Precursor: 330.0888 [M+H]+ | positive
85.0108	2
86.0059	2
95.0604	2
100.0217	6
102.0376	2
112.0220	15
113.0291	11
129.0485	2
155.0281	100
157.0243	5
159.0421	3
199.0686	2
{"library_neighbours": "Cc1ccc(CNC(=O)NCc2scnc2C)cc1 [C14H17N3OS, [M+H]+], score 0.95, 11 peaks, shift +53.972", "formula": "C14H14F3N3OS", "fragments": "155.0281 C6H7N2OS+; 113.0291 C5H7NS+; 112.0220 C5H6NS+; 100.0217 C4H6NS+", "rdbe": "8", "smiles": "C(NC(=O)NCc1scnc1C)c1cccc(C(F)(F)F)c1", "instrument": "Bruker timsTOF Pro 2", "collision_energy": "40 eV", "ccs": "166.5"}
